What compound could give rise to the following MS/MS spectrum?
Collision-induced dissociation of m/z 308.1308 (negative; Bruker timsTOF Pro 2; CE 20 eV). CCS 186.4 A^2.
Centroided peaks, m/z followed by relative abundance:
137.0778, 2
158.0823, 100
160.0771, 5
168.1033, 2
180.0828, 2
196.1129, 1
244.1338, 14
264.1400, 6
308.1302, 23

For [M-H]- the neutral molecule weighs 308.1308 + 1.0073 = 309.1381.
Accurate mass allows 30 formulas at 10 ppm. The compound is C16H20FNO4 (+1.4 ppm, 7 rings plus double bonds).
Explaining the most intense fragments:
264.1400 C15H19FNO2-, loss of carbon dioxide (CO2)
244.1338 C15H18NO2-, loss of CHFO2
160.0771 C10H10NO-, loss of C6H9FO3
158.0823 C7H12NO3-, loss of C9H7FO
Pieces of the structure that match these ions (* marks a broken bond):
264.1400 *CN(C(=O)C(C)c1ccccc1F)C1CCOCC1
244.1338 *CN(C(=O)C(C)c1ccccc1*)C1CCOCC1
158.0823 *N(CC(=O)O)C1CCOCC1
The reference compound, CC(C(=O)N(CC(=O)O)C1CCOCC1)c1ccccc1F, has the formula C16H20FNO4.
